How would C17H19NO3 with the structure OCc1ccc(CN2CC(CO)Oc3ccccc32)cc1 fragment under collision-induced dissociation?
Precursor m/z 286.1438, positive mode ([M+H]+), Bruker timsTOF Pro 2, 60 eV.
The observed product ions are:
+++ (30-100%):
77.039 [C6H5+], 91.055 [C7H7+]
++ (5-30%):
93.071 [C7H9+], 120.045 [C7H6NO+], 146.060 [C9H8NO+]
+ (0-5%):
79.055 [C6H7+], 93.034 [C6H5O+], 103.055 [C8H7+], 106.066 [C7H8N+], 109.052 [C6H7NO+], 121.065 [C8H9O+], 133.052 [C8H7NO+], 134.060 [C8H8NO+]
